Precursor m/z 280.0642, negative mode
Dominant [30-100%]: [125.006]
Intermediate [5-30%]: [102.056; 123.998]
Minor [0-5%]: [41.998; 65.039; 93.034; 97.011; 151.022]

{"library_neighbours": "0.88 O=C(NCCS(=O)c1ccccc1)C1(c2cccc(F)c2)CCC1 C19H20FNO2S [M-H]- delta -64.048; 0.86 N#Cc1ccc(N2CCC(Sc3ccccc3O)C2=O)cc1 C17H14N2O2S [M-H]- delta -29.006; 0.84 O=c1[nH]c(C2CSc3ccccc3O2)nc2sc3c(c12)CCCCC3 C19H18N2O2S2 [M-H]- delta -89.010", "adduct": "[M-H]-", "formula": "C13H15NO4S", "fragments": "125.006 C6H5OS-; 123.998 C6H4OS-; 102.056 C4H8NO2-; 93.034 C6H5O-", "smiles": "C(=O)(NC(C)(C)C(=O)O)C1CSc2ccccc2O1", "instrument": "Orbitrap ID-X", "collision_energy": "60% (normalized)"}
